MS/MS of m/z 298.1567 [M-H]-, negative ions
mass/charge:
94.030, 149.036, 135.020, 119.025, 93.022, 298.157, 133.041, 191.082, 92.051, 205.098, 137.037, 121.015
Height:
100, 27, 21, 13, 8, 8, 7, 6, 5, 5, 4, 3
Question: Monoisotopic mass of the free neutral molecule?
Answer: 299.1634
Question: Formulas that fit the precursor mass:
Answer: C11H27Cl2N5 (-1.3 ppm), C17H21N3O2 (+2.0 ppm), C9H25N5O4S (+4.2 ppm), C12H22ClN7 (+4.9 ppm), C13H27ClFNO3 (-7.9 ppm); 22 CHNOPSFCl formulas within 10 ppm
Question: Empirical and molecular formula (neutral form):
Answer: C17H21N3O2
Question: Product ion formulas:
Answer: 191.082 C10H11N2O2-, 149.036 C7H5N2O2-, 135.020 C6H3N2O2-, 133.041 C7H5N2O-, 119.025 C6H3N2O-, 94.030 C5H4NO-, 93.022 C5H3NO-, 92.051 C6H6N-
Question: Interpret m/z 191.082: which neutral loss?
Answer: C7H9N
Question: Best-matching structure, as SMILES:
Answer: CC(C)C(CNC(=O)c1ccc(O)nc1)Nc1ccccc1
Question: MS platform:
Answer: Bruker timsTOF Pro 2
Question: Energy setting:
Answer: 40 eV
Question: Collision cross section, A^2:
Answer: 183.0
